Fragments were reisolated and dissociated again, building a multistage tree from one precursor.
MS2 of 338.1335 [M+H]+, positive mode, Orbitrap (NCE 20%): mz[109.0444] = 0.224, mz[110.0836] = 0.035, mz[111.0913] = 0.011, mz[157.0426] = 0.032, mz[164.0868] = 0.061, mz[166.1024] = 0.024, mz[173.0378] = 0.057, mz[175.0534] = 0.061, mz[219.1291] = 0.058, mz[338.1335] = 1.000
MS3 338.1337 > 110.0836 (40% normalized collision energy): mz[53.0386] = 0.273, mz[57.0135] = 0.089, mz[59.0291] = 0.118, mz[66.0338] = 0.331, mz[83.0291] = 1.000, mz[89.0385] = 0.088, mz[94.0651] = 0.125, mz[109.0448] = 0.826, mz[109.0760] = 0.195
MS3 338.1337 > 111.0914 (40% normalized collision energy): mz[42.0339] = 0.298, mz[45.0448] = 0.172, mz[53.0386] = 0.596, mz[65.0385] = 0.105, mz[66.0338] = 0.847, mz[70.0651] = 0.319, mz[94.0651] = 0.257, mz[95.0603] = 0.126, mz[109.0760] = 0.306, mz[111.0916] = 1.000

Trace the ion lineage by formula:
C16H21FN3O2S+ -(C10H11FNO2S)-> C6H10N2+
C16H21FN3O2S+ -(C10H10FNO2S)-> C6H11N2+
FORMULA: C16H20FN3O2S
SMILES: Cc1nn(C)c(C)c1S(=O)(=O)N(Cc1ccccc1F)C1CC1
